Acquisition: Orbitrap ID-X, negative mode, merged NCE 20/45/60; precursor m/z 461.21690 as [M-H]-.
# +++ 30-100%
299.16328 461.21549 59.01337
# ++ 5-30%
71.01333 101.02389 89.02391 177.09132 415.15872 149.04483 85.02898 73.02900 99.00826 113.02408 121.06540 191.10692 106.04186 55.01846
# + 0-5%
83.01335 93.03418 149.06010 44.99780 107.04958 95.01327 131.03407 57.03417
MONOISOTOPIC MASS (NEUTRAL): 462.2254. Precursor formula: C25H33O8-. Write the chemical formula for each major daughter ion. 299.16328 C19H23O3-, 101.02389 C4H5O3-, 89.02391 C3H5O3-, 71.01333 C3H3O2-, 59.01337 C2H3O2-. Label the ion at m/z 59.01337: C2H3O2-. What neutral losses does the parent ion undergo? C6H10O5 (an anhydrohexose) to 299.16328. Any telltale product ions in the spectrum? 113.02408 = hexuronic-acid or hexose ring fragment, 59.01337 = acetate or sugar cross-ring ion. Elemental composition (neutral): C25H34O8. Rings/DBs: 9. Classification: Diarylheptanoids / Linear diarylheptanoids. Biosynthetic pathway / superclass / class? Shikimates and Phenylpropanoids > Diarylheptanoids > Linear diarylheptanoids. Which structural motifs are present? phenol; alcohol; glycoside; benzene ring. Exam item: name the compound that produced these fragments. (2r,3r,4s,5s,6r)-2-[1,7-bis(4-hydroxyphenyl)heptan-3-yloxy]-6-(hydroxymethyl)oxane-3,4,5-triol. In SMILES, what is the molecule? OCC1OC(OC(CCCCc2ccc(O)cc2)CCc2ccc(O)cc2)C(O)C(O)C1O.
